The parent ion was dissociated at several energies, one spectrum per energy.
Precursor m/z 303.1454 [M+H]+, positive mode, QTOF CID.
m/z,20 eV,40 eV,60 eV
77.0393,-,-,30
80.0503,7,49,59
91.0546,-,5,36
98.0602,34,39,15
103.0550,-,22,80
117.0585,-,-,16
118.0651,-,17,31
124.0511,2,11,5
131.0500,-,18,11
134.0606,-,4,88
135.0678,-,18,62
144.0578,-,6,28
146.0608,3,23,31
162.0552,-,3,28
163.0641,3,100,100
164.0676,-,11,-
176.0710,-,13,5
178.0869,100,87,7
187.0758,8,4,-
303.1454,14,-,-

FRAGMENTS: 178.0869 C10H12NO2+, 176.0710 C10H10NO2+, 162.0552 C9H8NO2+, 146.0608 C9H8NO+, 135.0678 C6H7N4+, 134.0606 C8H8NO+, 131.0500 C9H7O+, 124.0511 C5H6N3O+
FORMULA: C15H18N4O3
SMILES: CCn1cc(C(=O)N2CCc3cc(O)c(OC)cc3C2)nn1
